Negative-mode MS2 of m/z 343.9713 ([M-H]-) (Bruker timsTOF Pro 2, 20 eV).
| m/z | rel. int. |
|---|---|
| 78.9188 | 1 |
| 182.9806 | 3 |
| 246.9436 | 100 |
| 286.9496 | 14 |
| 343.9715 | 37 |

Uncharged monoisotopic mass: 344.9783. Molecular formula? C11H12BrN3O3S. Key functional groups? sulfonamide; benzene ring; aryl bromide. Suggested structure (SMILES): Cc1cc(Br)c(C)cc1S(=O)(=O)Nc1noc(C)n1.
